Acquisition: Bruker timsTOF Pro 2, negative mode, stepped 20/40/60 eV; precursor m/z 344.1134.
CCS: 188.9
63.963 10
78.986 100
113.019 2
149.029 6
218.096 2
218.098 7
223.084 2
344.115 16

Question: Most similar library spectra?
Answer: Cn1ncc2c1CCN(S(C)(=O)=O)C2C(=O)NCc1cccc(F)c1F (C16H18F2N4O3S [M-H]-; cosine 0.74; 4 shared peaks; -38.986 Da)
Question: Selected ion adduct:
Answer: [M-H]-
Question: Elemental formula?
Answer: C16H21F2NO3S
Question: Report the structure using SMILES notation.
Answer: CS(=O)(=O)CCC(=O)NC(c1ccc(F)cc1F)C1CCCC1
Question: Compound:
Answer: N-[cyclopentyl(2,4-difluorophenyl)methyl]-3-methanesulfonylpropanamide
